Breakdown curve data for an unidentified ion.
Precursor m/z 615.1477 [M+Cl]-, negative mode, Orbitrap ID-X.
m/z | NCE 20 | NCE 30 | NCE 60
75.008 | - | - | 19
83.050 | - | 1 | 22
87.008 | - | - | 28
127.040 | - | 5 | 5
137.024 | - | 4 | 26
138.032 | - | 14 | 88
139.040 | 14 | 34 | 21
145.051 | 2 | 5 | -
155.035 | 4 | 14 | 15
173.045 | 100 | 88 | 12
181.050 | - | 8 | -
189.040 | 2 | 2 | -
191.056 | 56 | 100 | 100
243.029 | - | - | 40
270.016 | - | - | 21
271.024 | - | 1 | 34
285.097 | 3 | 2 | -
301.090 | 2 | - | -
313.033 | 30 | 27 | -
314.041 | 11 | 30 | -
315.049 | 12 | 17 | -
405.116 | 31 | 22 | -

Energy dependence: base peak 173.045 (C7H9O5-) at low CE -> 191.056 (C7H11O6-) at high CE.
Fragment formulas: 243.029 C13H7O5-, 191.056 C7H11O6-, 173.045 C7H9O5-, 155.035 C7H7O4-, 139.040 C7H7O3-, 138.032 C7H6O3-, 137.024 C7H5O3-, 87.008 C3H3O3-. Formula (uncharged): C27H32O14. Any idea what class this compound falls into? Organooxygen compounds / Carbohydrates and carbohydrate conjugates. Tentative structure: O=C(OCC1OC(Oc2ccc(O)cc2COC(=O)C2(O)C(O)CCC(O)C2O)C(O)C(O)C1O)c1ccccc1.
